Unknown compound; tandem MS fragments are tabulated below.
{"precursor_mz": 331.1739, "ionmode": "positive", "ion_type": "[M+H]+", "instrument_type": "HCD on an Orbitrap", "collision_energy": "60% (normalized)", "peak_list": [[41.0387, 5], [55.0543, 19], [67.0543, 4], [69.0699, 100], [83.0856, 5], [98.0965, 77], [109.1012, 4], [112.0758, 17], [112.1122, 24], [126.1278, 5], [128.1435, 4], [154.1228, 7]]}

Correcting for [M+H]+, the parent compound comes out at 331.1739 - 1.0073 = 330.1666 Da.
5 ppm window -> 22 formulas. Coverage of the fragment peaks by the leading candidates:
C13H18N10O +0.4 ppm, 100%
C15H21F3N4O -0.4 ppm, 100%
C12H22N6O5 +4.4 ppm, 100%
Coverage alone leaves C15H21F3N4O and C13H18N10O tied. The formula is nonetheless C15H21F3N4O (-0.4 ppm, RDBE 6).
Peak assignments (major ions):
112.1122 C7H14N+, loss of C8H8F3N3O
112.0758 C6H10NO+, loss of C9H12F3N3
98.0965 C6H12N+, loss of C9H10F3N3O
69.0699 C5H9+, loss of C10H13F3N4O
55.0543 C4H7+, loss of C11H15F3N4O
Assigned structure CC1CCN(C(=O)NCc2nccc(C(F)(F)F)n2)CC1(C)C; molecular formula C15H21F3N4O.
